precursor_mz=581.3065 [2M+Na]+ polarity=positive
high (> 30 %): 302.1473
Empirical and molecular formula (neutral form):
C14H21N3O3
Top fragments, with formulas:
302.1473 C14H21N3NaO3+
Index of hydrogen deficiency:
6
Instrument:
Bruker timsTOF Pro 2
Energy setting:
20 eV
Collision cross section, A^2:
236.9
